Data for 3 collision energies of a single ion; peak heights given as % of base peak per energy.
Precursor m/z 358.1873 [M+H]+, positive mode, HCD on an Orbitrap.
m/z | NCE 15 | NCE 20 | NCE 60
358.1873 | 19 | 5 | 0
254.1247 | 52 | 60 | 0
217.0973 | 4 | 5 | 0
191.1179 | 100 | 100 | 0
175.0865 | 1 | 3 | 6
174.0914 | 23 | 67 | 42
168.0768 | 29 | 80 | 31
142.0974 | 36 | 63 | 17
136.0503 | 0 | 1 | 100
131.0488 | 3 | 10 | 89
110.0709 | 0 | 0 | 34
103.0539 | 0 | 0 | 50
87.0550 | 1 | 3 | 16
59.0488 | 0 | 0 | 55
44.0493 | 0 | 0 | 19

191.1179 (C11H15N2O+) rules the low-energy spectrum, and 136.0503 (C6H6N3O+) rules the high-energy one.
Q: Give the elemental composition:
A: C18H23N5O3
Q: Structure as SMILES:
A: COCCn1ccc(NC(=O)N2CCNC(=O)CC2c2ccccc2)n1
